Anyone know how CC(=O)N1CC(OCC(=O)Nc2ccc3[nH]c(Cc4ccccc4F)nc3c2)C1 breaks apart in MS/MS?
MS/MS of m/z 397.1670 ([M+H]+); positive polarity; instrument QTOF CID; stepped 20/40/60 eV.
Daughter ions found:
strong (>30%): 397.1690
medium (5-30%): 109.0454 241.1019 254.1093 268.1249 280.1253 282.1043 355.1569
Collision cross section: 194.5
